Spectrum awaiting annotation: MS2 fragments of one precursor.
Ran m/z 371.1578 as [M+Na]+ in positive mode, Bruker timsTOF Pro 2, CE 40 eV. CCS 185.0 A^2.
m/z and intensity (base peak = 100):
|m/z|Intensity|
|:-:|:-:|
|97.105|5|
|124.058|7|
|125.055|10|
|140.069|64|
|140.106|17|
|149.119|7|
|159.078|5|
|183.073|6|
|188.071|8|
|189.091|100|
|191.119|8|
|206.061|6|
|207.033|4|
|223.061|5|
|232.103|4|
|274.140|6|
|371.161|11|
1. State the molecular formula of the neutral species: C18H24N2O5
2. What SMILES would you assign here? COc1ccc2oc(C(C)NC(=O)N3CC(O)CC3CO)c(C)c2c1
